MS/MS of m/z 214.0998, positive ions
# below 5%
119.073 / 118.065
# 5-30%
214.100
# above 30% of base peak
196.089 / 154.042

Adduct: [M+H]+
Candidate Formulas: C11H16ClNO (+2.3 ppm), C7H17FNO3P (-2.3 ppm), C8H17ClFNO2 (-3.1 ppm), C9H15N3OS (-5.0 ppm); 6 CHNOPSFCl formulas within 5 ppm
Formula: C11H16ClNO
Fragments: 196.089 C11H15ClN+, 154.042 C8H9ClN+, 118.065 C8H8N+
Class: Benzenoids > Benzene and substituted derivatives > Halobenzenes
Smiles: CC(C)NCC(O)c1ccccc1Cl
Name: Clorprenaline
Instrument: Orbitrap ID-X
Collision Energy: NCE 20
